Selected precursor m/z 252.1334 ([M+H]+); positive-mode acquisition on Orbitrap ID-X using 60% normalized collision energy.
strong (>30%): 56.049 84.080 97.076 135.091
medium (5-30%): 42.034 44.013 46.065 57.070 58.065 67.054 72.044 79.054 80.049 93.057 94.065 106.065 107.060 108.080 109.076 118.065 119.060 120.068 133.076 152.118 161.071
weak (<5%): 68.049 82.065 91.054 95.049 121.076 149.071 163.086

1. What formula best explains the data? C12H17N3O3
2. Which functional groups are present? carboxylic acid, lactam, pyrazole
3. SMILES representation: CCN1C(=O)CC(C(=O)O)C1c1cnn(C)c1C
